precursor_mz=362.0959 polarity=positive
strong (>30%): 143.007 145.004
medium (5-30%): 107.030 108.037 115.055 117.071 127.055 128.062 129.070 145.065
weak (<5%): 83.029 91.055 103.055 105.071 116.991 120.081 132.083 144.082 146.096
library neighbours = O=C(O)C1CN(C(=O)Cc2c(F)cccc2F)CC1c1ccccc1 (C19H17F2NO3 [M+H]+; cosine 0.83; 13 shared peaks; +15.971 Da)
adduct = [M+H]+
formula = C19H17ClFNO3
smiles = O=C(O)C1CN(C(=O)Cc2c(F)cccc2Cl)CC1c1ccccc1
instrument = Bruker timsTOF Pro 2
collision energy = 60 eV
ccs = 179.1
